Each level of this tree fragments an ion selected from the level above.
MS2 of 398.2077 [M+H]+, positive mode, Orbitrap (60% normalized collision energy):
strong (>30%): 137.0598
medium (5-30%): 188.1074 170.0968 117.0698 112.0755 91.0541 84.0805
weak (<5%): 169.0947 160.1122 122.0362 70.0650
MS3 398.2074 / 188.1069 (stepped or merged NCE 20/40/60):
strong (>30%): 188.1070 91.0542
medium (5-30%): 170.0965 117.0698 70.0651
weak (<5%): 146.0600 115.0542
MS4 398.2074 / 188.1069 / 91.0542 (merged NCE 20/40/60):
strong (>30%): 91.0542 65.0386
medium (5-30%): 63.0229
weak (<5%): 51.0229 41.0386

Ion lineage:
C22H28N3O4+, minus C10H14N2O3 gives C12H14NO+, minus C5H7NO gives C7H7+
formula: C22H27N3O4
smiles: COc1cc(CNC(=O)N2CCCC2Cc2ccccc2)ccc1OCC(N)=O
